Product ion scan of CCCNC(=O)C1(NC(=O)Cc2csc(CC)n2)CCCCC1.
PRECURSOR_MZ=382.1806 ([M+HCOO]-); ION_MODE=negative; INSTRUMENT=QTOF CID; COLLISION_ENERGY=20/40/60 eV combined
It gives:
>30%: 183.149 [C10H19N2O-]	336.174 [C17H26N3O2S-] | 5-30%: 209.129 [C11H17N2O2-]
